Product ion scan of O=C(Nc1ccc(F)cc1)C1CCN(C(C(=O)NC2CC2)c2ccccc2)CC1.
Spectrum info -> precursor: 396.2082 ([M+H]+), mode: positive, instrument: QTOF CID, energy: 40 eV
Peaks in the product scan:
{"msms": {"311.156": 100, "285.161": 2, "206.099": 6, "200.108": 4, "146.097": 19, "129.071": 9, "112.076": 2, "103.055": 6, "91.055": 3}}
